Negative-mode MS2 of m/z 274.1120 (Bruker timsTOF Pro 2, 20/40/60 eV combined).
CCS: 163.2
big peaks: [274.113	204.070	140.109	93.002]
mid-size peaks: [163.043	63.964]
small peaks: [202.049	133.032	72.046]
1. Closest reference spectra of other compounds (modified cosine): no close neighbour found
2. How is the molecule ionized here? [M-H]-
3. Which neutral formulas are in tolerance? C12H21NO4S (+0.5 ppm), C13H22FNS2 (+5.5 ppm), C8H20F2N3O3P (-6.4 ppm); 18 CHNOPSFCl formulas within 10 ppm
4. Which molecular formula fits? C12H21NO4S
5. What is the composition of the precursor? C12H20NO4S-
6. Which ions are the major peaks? 204.070 C8H14NO3S-, 140.109 C8H14NO-, 93.002 C2H5O2S-
7. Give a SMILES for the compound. CC(C(=O)NC1CCCC1)S(=O)(=O)C1CCOC1
8. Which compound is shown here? N-cyclopentyl-2-(oxolane-3-sulfonyl)propanamide
